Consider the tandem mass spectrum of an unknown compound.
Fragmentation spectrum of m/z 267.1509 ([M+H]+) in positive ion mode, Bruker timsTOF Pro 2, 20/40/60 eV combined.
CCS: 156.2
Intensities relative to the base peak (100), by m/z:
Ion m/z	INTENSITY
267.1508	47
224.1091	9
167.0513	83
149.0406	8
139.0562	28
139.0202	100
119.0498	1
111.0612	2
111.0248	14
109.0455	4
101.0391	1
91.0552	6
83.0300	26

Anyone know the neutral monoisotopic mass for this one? 266.1431
What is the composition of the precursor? C14H20FN2O2+
Peak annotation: 167.0513 C9H8FO2+; 139.0562 C8H8FO+; 139.0202 C7H4FO2+; 111.0248 C6H4FO+; 83.0300 C5H4F+
Annotate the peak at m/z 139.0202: C7H4FO2+
Provide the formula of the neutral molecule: C14H19FN2O2
DBE: 6
Give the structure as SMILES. CCOc1c(F)cccc1C(=O)N1CCCNCC1
